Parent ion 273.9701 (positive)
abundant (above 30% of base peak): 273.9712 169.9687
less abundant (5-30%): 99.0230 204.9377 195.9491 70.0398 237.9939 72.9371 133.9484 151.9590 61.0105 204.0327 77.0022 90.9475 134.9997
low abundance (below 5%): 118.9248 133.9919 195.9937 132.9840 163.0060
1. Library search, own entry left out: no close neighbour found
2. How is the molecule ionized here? [M+H]+
3. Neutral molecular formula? C10H6Cl3N3
4. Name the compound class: Benzene and substituted derivatives / Halobenzenes
5. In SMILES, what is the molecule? c1ncn(C=C(Cl)c2ccc(Cl)cc2Cl)n1
6. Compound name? Loreclezole
7. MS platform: Orbitrap ID-X, MSn scans merged into one pseudo-MS2
8. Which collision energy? merged NCE 20/40/45/60
